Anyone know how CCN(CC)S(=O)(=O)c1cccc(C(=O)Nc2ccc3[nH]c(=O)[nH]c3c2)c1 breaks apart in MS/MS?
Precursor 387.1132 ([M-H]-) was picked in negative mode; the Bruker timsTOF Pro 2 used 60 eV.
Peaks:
strong (>30%): 146.0361 [C7H4N3O-] 147.0440 174.0312 [C8H4N3O2-]
medium (5-30%): 118.0414 [C6H4N3-] 131.0256 [C7H3N2O-] 250.0625 [C14H8N3O2-] 251.0709
weak (<5%): 91.0307 119.0250 207.0567 208.0647
